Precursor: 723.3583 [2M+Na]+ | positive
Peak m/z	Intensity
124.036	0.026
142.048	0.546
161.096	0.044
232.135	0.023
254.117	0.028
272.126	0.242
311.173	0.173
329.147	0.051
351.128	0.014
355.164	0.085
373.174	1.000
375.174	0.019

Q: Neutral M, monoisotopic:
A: 350.1842
Q: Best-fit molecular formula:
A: C18H26N2O5
Q: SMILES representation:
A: CC(NC(=O)c1ccc(C(C)(C)C)cc1)C(=O)NC(C(=O)O)C(C)O
Q: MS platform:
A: Bruker timsTOF Pro 2
Q: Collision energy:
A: 60 eV
Q: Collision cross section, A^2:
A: 266.6
